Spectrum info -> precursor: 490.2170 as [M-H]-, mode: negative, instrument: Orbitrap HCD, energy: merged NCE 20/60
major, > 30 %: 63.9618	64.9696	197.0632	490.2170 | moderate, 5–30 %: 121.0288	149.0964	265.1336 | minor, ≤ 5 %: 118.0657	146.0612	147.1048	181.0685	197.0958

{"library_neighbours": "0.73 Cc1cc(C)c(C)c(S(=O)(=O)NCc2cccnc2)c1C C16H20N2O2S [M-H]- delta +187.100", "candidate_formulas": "C28H33N3O3S (0.0 ppm), C22H32F3N3O6 (-0.1 ppm), C19H35FN7O3PS (-0.2 ppm); 106 CHNOPSFCl formulas within 5 ppm", "formula": "C28H33N3O3S", "rdbe": "14", "groups": "amide; aniline nitrogen; sulfonamide; benzene ring; piperazine", "smiles": "CC(C)(C)c1ccc(S(=O)(=O)NCc2ccc(C(=O)N3CCN(c4ccccc4)CC3)cc2)cc1"}
